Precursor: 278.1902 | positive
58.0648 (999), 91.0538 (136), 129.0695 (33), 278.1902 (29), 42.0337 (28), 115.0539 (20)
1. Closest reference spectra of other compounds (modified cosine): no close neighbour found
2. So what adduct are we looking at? [M]+
3. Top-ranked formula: C20H24N+
4. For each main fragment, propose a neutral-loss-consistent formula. 129.0695 C10H9+; 58.0648 C3H8N+
5. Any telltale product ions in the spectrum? 58.0648 = dimethyliminium
6. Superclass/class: Benzene and substituted derivatives / Diphenylmethanes
7. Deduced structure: C[N+]1(C)CCC(=C(c2ccccc2)c2ccccc2)CC1
8. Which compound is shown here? Diphemanil
9. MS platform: Orbitrap ID-X
10. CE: NCE 60
